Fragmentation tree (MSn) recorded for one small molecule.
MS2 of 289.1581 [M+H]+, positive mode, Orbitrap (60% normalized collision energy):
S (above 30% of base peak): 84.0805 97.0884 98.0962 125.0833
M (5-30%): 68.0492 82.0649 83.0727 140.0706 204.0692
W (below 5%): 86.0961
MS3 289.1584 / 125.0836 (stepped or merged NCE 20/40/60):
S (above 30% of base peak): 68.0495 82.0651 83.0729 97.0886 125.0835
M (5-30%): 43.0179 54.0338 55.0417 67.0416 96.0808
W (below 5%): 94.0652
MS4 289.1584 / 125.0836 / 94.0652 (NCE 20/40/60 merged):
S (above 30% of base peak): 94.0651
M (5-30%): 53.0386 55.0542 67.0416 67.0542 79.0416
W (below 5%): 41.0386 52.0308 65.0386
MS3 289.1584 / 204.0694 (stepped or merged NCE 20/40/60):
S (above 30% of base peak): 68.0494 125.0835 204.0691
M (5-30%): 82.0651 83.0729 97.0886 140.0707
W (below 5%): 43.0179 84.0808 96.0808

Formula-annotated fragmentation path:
C13H25N2O3S+, minus C6H14NO2S gives C7H11NO+, minus CH3O gives C6H8N+
C13H25N2O3S+, minus C5H11N gives C8H14NO3S+
Formula	C13H24N2O3S
Smiles	CS(=O)(=O)CC(=O)N1CCCC1CN1CCCCC1
